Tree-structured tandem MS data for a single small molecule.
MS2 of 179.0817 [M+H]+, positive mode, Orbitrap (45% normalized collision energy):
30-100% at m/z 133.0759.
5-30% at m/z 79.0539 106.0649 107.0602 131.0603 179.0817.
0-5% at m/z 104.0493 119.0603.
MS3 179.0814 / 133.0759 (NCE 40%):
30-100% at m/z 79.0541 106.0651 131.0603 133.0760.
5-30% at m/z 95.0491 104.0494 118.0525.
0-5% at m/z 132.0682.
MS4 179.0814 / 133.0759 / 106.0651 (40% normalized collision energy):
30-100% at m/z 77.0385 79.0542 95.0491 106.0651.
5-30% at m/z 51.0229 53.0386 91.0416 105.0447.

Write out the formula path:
C9H11N2O2+, minus CH2O2 gives C8H9N2+, minus CHN gives C7H8N+
Q: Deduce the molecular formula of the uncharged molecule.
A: C9H10N2O2
Q: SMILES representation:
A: O=C(O)C1CCc2ncncc2C1
